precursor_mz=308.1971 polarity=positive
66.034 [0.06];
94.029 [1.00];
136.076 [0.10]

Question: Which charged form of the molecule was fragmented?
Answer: [M+H]+
Question: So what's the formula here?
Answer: C16H25N3O3
Question: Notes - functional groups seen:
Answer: amide, lactam, methoxy
Question: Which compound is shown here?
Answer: 1-(2-methoxyethyl)-4-[1-(propan-2-yl)-1H-pyrrole-2-carbonyl]-1,4-diazepan-2-one
Question: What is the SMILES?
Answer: COCCN1CCCN(C(=O)c2cccn2C(C)C)CC1=O
Question: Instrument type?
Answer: Bruker timsTOF Pro 2
Question: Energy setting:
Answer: 60 eV
Question: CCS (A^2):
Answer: 172.1
